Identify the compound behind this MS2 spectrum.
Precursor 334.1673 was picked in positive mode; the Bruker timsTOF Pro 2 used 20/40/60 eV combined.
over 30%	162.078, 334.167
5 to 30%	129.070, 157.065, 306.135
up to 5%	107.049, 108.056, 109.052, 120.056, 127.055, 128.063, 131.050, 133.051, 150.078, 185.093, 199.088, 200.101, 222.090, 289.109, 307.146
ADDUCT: [M+H]+
FORMULA: C19H19N5O
GROUPS: aniline nitrogen, benzene ring, piperidine, pyrimidine
SMILES: Cc1cc(N2CCCC3(C=Cc4ccccc4O3)C2)n2ncnc2n1
